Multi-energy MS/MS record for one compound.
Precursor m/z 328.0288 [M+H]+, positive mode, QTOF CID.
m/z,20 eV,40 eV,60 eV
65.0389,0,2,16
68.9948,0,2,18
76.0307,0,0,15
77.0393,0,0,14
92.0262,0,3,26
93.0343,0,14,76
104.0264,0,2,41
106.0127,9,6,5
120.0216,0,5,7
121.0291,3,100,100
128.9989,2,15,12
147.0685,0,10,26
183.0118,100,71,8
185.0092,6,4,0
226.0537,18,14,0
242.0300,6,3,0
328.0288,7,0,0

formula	C11H12F3NO3S2
smiles	CS(=O)(=O)c1ccc(C(=O)NCCSC(F)(F)F)cc1
name	4-methanesulfonyl-N-{2-[(trifluoromethyl)sulfanyl]ethyl}benzamide
